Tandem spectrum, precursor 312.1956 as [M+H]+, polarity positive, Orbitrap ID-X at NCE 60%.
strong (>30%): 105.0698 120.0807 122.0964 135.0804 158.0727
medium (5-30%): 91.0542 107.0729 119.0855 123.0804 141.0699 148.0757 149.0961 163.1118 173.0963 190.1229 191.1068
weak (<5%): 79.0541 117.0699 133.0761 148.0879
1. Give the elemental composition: C20H25NO2
2. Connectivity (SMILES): COc1ccc(CCCC(=O)Nc2cc(C)ccc2C)cc1C
